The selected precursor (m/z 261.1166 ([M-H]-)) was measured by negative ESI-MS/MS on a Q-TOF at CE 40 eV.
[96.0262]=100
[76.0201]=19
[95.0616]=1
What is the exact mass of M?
262.1230
Composition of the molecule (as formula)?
C13H15FN4O
For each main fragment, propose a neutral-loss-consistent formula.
96.0262 C5H3FN-
Elucidated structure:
CCn1cc(C(C)NC(=O)c2cncc(F)c2)cn1
